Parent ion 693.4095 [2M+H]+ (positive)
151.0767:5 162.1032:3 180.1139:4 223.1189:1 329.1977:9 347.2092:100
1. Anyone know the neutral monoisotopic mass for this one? 346.2005
2. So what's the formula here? C18H26N4O3
3. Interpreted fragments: 347.2092 C18H27N4O3+; 329.1977 C18H25N4O2+; 151.0767 C9H11O2+
4. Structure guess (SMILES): n1(C)cnnc1C1CC(O)C(CNC(=O)c2cc(C(C)C)oc2C)C1
5. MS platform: Bruker timsTOF Pro 2
6. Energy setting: 40 eV
7. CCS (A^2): 260.5
